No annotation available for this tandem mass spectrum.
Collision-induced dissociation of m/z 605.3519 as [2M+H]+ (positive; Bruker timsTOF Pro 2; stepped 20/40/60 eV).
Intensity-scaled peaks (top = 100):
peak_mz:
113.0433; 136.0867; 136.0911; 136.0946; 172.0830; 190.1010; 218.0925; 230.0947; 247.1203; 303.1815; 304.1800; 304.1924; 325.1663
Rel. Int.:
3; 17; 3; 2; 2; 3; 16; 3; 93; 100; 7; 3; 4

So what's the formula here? C16H22N4O2
Assigned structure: CC(C)(C)N1CC(C(=O)Nc2nccnc2C2CC2)CC1=O
